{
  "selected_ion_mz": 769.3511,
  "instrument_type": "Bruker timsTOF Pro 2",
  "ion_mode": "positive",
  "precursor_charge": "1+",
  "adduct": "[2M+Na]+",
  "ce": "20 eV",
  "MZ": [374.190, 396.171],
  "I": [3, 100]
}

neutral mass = 373.1802
formula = C20H24FN3O3
